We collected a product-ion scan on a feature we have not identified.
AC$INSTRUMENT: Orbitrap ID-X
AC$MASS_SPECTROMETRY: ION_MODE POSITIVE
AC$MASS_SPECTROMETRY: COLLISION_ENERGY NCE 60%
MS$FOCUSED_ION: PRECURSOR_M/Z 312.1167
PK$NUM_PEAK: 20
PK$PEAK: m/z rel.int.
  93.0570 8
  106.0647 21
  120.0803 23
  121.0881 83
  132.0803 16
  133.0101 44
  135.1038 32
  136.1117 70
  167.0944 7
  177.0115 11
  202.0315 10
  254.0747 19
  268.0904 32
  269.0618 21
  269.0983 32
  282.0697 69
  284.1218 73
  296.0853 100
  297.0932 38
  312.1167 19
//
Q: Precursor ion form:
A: [M+H]+
Q: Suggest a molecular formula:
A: C17H17N3OS
Q: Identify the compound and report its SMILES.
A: c1(NC(=O)c2ccnc(C(C)(C)C)c2)nc2ccccc2s1
